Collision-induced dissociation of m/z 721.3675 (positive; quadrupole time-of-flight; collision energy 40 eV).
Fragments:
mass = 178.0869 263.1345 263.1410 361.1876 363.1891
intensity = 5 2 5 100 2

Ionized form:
[2M+H]+
Which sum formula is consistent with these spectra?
C18H24N4O4
Exercise: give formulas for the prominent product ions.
361.1876 C18H25N4O4+, 263.1410 C14H19N2O3+, 178.0869 C10H12NO2+
From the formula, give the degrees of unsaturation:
9
Identify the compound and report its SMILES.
CCc1nnc(C2CC(O)CN2C(=O)c2cc(O)nc(CC(C)C)c2)o1
